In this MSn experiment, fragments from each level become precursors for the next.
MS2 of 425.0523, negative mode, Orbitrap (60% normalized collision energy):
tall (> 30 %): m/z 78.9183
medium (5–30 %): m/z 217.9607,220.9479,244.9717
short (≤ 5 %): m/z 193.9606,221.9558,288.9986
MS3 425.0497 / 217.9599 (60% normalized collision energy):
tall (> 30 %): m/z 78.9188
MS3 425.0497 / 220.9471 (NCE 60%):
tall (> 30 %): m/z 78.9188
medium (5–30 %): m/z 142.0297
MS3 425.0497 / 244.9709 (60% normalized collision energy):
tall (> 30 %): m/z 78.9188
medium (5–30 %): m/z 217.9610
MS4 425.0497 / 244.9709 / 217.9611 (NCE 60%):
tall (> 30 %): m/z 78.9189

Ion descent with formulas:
C21H18BrN2O3-, minus C11H13NO3 gives C10H5BrN-
C21H18BrN2O3-, minus C12H14NO2 gives C9H4BrNO-
C21H18BrN2O3-, minus C10H12O3 gives C11H6BrN2-, minus CHN gives C10H5BrN-
adduct	[M-H]-
formula	C21H19BrN2O3
smiles	O=C(c1c[nH]c2ccc(Br)cc12)C1CCCN1C(=O)OCc1ccccc1
